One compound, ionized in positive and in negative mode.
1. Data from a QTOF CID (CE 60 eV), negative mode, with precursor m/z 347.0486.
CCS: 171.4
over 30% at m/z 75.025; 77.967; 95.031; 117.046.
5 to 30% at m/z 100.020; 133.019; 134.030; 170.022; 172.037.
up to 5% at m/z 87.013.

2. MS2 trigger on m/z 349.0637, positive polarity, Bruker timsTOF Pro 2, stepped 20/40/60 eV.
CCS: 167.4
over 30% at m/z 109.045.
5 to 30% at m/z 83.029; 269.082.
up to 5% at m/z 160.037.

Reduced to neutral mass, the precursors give 348.0559 from 347.0486 as [M-H]-, 348.0564 from 349.0637 as [M+H]+.
FORMULA: C14H12F4N2O2S
FRAGMENTS: from the [M-H]- precursor, 172.037 C8H5F3N-, 170.022 C8H3F3N-, 77.967 NO2S-
NAME: 4-{[(2-fluorophenyl)methyl]amino}-2-(trifluoromethyl)benzene-1-sulfonamide
SMILES: NS(=O)(=O)c1ccc(NCc2ccccc2F)cc1C(F)(F)F
